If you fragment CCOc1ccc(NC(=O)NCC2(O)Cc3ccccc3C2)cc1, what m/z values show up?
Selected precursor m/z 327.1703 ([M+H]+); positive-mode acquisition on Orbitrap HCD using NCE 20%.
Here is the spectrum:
peak 119.0853 / 4
peak 129.0697 / 59
peak 146.0963 / 56
peak 164.1069 / 15
peak 193.0971 / 100
peak 309.1599 / 42
peak 327.1700 / 8
